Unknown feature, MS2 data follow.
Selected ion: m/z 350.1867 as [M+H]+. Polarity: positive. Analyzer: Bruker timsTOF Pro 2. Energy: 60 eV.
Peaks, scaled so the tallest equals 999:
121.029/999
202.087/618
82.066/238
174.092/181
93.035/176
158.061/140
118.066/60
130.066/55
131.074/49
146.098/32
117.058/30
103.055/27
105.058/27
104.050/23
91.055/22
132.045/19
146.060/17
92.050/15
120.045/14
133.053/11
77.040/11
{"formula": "C21H23N3O2", "smiles": "O=C1CCCCN1c1ccc(C(=O)N(Cc2ccccn2)C2CC2)cc1", "name": "N-cyclopropyl-4-(2-oxopiperidin-1-yl)-N-[(pyridin-2-yl)methyl]benzamide"}
